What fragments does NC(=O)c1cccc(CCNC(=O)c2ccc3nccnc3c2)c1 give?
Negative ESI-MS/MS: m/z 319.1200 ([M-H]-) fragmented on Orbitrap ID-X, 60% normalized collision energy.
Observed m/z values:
41.9981|999 [CNO-]
129.0455|73 [C8H5N2-]
134.0606|158 [C8H8NO-]
147.0557|113
